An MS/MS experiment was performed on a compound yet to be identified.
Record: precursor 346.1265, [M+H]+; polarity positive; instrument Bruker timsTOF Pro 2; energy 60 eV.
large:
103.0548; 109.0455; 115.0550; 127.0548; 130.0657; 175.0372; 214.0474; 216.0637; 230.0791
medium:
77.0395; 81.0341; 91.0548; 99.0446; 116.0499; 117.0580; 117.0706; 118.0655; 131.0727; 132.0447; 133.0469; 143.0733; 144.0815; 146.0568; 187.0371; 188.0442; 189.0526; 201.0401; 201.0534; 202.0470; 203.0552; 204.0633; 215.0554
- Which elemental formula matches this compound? C16H18F3NO4
- Give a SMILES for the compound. O=C(O)C1(CN2CCOC(c3cccc(OC(F)(F)F)c3)C2)CC1
- Identity: 1-({2-[3-(trifluoromethoxy)phenyl]morpholin-4-yl}methyl)cyclopropane-1-carboxylic acid
